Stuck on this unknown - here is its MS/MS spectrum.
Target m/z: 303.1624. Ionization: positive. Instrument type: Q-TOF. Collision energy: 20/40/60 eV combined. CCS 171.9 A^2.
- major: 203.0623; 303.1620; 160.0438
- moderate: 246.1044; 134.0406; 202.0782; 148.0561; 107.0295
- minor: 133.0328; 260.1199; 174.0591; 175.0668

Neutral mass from [M+H]+: 303.1624 - 1.0073 = 302.1551 Da.
How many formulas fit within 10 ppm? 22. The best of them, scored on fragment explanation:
C18H23ClN2 +0.5 ppm, 60%
C8H21ClF2N8 +1.8 ppm, 60%
C16H19FN4O +2.8 ppm, 100%
C8H23FN6O3S +4.9 ppm, 86%
C9H16F2N10 +7.9 ppm, 42%
Given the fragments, C16H19FN4O is the most plausible formula (+2.8 ppm; RDBE 9).
Top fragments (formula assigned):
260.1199 C14H15FN3O+, loss of C2H5N
246.1044 C13H13FN3O+, loss of C3H7N
203.0623 C11H8FN2O+, loss of C5H12N2
202.0782 C11H9FN3+, loss of C5H11NO
160.0438 C9H5FN2+, loss of C7H15N2O
The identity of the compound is Cc1cc(C(=O)N2CCNC(C)C2)nn1-c1ccc(F)cc1, formula C16H19FN4O.
